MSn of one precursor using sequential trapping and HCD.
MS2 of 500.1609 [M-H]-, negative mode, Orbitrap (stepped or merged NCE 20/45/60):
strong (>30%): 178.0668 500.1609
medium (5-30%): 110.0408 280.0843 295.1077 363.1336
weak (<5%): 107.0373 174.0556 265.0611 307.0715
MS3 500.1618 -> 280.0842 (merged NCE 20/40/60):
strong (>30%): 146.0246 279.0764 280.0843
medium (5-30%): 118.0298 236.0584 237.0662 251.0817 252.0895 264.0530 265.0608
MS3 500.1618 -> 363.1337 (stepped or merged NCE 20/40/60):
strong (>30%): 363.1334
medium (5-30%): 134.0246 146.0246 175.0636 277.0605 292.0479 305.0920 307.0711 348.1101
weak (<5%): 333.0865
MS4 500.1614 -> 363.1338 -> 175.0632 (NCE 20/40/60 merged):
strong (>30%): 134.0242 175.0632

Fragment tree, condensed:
C28H23FN3O5- -(C12H11FNO2)-> C16H12N2O3-
C28H23FN3O5- -(C7H4FNO)-> C21H19N2O4- -(C11H10NO2)-> C10H9NO2-
Neutral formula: C28H24FN3O5. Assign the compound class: Ethers. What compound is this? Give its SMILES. COc1cc2nccc(Oc3ccc(NC(=O)C4(C(=O)Nc5ccc(F)cc5)CC4)cc3)c2cc1OC. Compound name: Cabozantinib.
